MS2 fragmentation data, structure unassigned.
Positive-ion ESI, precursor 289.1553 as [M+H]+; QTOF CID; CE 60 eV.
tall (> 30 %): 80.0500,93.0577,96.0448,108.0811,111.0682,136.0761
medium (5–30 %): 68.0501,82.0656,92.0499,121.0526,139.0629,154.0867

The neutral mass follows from [M+H]+ as 289.1553 - 1.0073 = 288.1480 Da.
20 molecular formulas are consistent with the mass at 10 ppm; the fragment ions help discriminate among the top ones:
C9H20N8OS -0.2 ppm, 100%
C13H21FN2O4 -1.8 ppm, 100%
C16H20N2O3 +2.2 ppm, 100%
C11H21ClN6O +5.2 ppm, 100%
Result: C16H20N2O3 (+2.2 ppm, RDBE 8). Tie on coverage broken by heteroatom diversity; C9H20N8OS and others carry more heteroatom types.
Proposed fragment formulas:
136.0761 C8H10NO+, loss of C8H11NO2
111.0682 C6H9NO+, loss of C10H12NO2
108.0811 C7H10N+, loss of C9H11NO3
96.0448 C5H6NO+, loss of C11H15NO2
93.0577 C6H7N+, loss of C10H14NO3
Cleavage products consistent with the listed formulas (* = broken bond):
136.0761 *C(=O)c1cc[nH]c1C(C)C
108.0811 *c1cc[nH]c1C(C)C
96.0448 *C(=O)c1cc[nH]c1*
Hence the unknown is COc1cc(NC(=O)c2cc[nH]c2C(C)C)cc(OC)c1, corresponding to C16H20N2O3.
